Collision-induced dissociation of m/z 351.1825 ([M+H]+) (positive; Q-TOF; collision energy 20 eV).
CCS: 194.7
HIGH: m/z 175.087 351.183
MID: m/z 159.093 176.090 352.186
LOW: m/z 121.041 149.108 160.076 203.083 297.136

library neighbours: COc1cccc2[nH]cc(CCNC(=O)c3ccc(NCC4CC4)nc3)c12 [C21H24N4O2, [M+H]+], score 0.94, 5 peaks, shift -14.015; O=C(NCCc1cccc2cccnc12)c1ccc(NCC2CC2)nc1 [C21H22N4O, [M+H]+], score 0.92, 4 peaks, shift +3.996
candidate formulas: C20H22N4O2 (+2.7 ppm), C12H26F4N4OS (-3.2 ppm), C17H28F2O3S (+7.1 ppm); 44 CHNOPSFCl formulas within 10 ppm
formula: C20H22N4O2
fragments: 297.136 C16H17N4O2+, 175.087 C10H11N2O+, 159.093 C10H11N2+, 121.041 C6H5N2O+
smiles: O=C(NCCC1C(=O)Nc2ccccc21)c1ccc(NCC2CC2)nc1
